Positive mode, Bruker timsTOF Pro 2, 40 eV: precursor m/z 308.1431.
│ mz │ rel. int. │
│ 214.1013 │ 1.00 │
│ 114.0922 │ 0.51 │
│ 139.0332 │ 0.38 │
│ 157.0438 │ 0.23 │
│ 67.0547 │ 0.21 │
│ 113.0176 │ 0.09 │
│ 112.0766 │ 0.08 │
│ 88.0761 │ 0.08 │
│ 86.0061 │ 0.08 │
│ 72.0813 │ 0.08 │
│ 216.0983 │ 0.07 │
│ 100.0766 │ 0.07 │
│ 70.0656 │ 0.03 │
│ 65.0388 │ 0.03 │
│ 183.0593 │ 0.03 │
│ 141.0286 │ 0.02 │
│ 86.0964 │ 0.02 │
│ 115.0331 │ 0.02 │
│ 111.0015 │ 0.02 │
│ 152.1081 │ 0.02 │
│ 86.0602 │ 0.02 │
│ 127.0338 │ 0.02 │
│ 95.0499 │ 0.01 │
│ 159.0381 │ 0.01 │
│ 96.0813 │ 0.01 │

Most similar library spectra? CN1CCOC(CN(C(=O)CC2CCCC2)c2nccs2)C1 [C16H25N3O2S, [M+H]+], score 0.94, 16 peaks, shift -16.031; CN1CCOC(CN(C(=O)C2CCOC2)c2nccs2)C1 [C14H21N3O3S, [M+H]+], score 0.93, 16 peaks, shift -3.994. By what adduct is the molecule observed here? [M+H]+. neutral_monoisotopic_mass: 307.1354. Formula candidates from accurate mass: C9H20F3N3O5 (+1.0 ppm), C15H21N3O2S (+1.2 ppm), C10H16F3N7O (-3.3 ppm); 32 CHNOPSFCl formulas within 10 ppm. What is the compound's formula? C15H21N3O2S. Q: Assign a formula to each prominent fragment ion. 214.1013 C9H16N3OS+; 157.0438 C6H9N2OS+; 139.0332 C6H7N2S+; 114.0922 C6H12NO+; 113.0176 C4H5N2S+; 112.0766 C6H10NO+; 88.0761 C4H10NO+; 67.0547 C5H7+. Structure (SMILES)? CN1CCOC(CN(C(=O)C2CC=CC2)c2nccs2)C1.
